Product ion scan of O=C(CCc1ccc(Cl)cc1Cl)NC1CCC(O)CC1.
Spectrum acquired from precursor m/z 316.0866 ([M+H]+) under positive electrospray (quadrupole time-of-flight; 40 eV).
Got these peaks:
# mass, int, annotation
79.0545, 13, C6H7+
81.0700, 36, C6H9+
137.0156, 7, C8H6Cl+
139.0310, 7, C8H8Cl+
158.9766, 100, C7H5Cl2+
172.9922, 53, C8H7Cl2+
218.0137, 18, C9H10Cl2NO+
